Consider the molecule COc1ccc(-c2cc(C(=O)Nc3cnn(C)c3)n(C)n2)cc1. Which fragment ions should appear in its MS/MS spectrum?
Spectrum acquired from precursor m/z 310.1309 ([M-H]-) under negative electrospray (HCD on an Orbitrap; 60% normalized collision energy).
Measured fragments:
Dominant (> 30 %) at m/z 54.0343.
Intermediate (5–30 %) at m/z 52.0187 [C3H2N-] 107.0118 [C4HN3O-] 118.0292.
Minor (≤ 5 %) at m/z 41.9980 [CNO-] 67.0295 [C3H3N2-] 95.0244 102.0343.
